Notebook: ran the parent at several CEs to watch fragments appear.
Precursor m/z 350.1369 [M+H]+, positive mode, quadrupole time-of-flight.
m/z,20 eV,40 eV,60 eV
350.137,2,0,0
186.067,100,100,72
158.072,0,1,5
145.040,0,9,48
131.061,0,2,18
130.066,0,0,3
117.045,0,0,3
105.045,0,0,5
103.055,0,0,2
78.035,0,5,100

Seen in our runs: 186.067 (C10H8N3O+) tops the low-energy scan, 78.035 (C5H4N+) tops the high-energy scan.
Fragments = 186.067 C10H8N3O+; 78.035 C5H4N+
Formula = C17H15N7O2
Smiles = Cc1ccc(-c2nnc(NC(=O)c3cnn(-c4ccccn4)c3C)[nH]2)o1
